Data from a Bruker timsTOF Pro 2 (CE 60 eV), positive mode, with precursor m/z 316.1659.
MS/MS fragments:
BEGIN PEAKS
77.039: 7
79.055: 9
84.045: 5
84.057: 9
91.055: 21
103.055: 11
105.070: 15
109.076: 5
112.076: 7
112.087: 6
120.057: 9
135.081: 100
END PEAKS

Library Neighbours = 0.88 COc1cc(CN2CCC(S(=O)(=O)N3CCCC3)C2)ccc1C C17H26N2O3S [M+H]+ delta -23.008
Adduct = [M+H]+
Formula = C17H21N3O3
Diagnostic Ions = 91.055 = benzyl/tropylium, 77.039 = phenyl
Smiles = CCN1CC(c2noc(Cc3ccc(OC)cc3C)n2)CC1=O
